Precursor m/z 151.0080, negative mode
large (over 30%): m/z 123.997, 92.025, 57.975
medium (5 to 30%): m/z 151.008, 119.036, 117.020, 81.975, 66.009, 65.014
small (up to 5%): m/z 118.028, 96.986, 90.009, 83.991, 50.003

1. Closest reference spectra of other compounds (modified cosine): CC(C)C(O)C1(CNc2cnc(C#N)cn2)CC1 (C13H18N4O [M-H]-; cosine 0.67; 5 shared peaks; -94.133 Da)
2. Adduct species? [M-H]-
3. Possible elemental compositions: C4H6ClFN2O (+0.1 ppm), C3H6FN2O2P (+1.2 ppm), C5H4N4S (-2.6 ppm), C6H10Cl2 (-4.5 ppm)
4. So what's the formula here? C5H4N4S
5. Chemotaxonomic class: Imidazopyrimidines / Purines and purine derivatives
6. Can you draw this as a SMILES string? Sc1ncnc2nc[nH]c12
7. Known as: mercaptopurine
8. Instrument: Orbitrap ID-X
9. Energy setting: NCE 45%
